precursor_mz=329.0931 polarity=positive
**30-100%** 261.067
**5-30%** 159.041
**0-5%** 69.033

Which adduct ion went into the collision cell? [M+H]+. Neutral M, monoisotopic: 328.0857. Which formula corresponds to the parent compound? C15H15F3N2OS. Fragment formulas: 261.067 C11H12F3N2S+; 159.041 C8H6F3+; 69.033 C4H5O+. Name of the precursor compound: GNF-Pf-2365. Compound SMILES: O=C(C1CC1)N1CCN=C1SCc1ccc(C(F)(F)F)cc1. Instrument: Orbitrap ID-X. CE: NCE 30.
